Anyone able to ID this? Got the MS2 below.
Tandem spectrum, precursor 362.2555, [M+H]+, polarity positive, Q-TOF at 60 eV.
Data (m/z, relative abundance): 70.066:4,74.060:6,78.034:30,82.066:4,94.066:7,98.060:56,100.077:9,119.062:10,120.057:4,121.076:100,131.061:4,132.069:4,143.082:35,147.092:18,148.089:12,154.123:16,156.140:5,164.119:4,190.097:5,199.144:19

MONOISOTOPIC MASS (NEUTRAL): 361.2478
The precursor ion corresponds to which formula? C19H32N5O2+
Which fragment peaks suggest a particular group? 100.077 = methylene-morpholinium
Which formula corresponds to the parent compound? C19H31N5O2
Which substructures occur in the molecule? tertiary amine; aniline nitrogen; urea; pyridine; piperazine; morpholine
Compound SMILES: CC(C)CN1CCOC(CNC(=O)N2CCN(c3ccccn3)CC2)C1
